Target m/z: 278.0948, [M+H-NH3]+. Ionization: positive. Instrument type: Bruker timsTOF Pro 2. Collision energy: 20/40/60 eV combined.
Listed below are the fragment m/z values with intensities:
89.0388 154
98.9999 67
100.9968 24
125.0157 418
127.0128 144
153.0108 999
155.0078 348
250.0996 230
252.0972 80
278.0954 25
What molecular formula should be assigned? C15H19ClN2O2
Compound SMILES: Cc1cccc(C(=O)N(C)C2(C(N)=O)CCCC2)c1Cl
